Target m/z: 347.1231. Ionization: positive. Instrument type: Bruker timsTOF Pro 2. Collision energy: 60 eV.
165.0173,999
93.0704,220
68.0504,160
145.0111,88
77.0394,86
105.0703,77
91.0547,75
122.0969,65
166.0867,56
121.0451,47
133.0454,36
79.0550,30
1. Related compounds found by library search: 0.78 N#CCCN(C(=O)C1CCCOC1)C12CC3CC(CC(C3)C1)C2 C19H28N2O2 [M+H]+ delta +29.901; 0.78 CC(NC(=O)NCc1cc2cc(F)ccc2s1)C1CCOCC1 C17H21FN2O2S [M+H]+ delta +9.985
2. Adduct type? [M+H]+
3. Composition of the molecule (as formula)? C18H19FN2O2S
4. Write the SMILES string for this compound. O=C(NCc1cc2cc(F)ccc2s1)N1CC2CC3CC2C1C3O
